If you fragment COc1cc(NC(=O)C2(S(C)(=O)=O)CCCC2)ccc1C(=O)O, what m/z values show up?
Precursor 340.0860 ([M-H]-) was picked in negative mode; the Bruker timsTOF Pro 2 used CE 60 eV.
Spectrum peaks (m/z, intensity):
78.9859 100 CH3O2S-; 200.0721 83 C12H10NO2-;
134.0250 64 C7H4NO2-; 132.0254 39 C5H8O2S-;
144.0453 35 C9H6NO-; 63.9624 30 O2S-;
114.0142 26 C5H6OS-; 173.0493 23
CCS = 179.3
